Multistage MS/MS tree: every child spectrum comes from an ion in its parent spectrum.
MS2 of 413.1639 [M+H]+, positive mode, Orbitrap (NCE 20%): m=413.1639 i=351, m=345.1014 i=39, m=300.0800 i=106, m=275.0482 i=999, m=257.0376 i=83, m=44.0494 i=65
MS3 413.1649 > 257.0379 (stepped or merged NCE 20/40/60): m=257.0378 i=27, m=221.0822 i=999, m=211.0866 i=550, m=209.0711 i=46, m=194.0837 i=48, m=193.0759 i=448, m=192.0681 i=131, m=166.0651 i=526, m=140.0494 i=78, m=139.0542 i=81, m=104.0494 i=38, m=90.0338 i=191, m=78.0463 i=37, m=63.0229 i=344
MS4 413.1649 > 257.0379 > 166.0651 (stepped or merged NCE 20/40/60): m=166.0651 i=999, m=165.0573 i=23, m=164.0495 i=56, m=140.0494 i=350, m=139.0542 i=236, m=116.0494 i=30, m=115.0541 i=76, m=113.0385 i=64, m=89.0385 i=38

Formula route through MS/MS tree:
C21H25N4O3S+ -(C8H16N2O)-> C13H9N2O2S+
Q: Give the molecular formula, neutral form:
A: C21H24N4O3S
Q: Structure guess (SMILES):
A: CN(CC(=O)NC1CCCC1)S(=O)(=O)c1ccc2nc(-c3ccccc3)[nH]c2c1
Q: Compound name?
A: N-CYCLOPENTYL-2-(N-METHYL2-PHENYL-1H-1,3-BENZODIAZOLE-5-SULFONAMIDO)ACETAMIDE
